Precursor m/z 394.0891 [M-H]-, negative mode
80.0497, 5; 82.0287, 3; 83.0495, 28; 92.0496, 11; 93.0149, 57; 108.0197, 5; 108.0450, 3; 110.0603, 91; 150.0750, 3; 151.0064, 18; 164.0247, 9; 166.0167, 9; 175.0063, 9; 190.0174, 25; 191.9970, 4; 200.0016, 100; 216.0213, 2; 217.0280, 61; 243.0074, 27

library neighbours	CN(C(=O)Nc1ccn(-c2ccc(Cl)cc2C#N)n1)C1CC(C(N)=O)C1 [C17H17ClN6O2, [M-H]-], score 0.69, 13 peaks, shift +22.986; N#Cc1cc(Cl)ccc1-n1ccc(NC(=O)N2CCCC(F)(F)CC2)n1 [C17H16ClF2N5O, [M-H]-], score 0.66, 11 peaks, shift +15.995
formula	C17H16ClF2N5O2
precursor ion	C17H15ClF2N5O2-
fragments	243.0074 C11H4ClN4O-, 217.0280 C10H6ClN4-, 200.0016 C10H3ClN3-, 110.0603 C6H8NO-, 83.0495 C5H7O-
smiles	CC1(C(F)F)CN(C(=O)Nc2ccn(-c3ccc(Cl)cc3C#N)n2)CCO1
instrument	Bruker timsTOF Pro 2
collision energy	40 eV
ccs	206.7
